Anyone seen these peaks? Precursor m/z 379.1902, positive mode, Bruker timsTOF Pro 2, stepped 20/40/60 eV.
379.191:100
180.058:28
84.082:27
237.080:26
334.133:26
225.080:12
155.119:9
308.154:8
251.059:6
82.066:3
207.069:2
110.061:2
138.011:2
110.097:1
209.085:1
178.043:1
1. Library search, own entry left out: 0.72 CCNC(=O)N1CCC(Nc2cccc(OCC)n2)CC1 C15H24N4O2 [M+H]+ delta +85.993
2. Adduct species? [M+H]+
3. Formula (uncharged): C19H27ClN4O2
4. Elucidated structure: CCNC(=O)N1CCC(NC2CCCN(c3ccccc3Cl)C2=O)CC1
